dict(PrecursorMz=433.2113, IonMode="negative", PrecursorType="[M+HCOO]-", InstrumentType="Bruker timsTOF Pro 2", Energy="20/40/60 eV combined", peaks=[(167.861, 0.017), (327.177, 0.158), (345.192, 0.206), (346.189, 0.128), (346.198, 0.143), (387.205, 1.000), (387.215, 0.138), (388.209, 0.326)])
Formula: C20H28N4O4
Smiles: CC(=O)N1CC(O)CC1C(=O)NC1CCN(CC(=O)Nc2ccccc2)CC1
